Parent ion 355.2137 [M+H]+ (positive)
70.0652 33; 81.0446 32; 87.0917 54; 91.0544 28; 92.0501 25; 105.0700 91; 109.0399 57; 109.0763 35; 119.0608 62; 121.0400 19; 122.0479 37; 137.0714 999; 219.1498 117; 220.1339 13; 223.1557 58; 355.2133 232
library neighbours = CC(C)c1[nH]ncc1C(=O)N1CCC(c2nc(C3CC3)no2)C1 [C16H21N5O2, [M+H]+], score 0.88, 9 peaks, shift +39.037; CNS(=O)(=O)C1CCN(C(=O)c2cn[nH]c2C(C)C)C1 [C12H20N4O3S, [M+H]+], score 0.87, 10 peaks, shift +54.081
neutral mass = 354.2056
formula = C20H26N4O2
groups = amide; benzene ring; pyrrolidine; pyrazole
smiles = CC(C)c1[nH]ncc1C(=O)NC1CCN(C(=O)CCc2ccccc2)C1
instrument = Bruker timsTOF Pro 2
collision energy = stepped 20/40/60 eV
ccs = 187.9
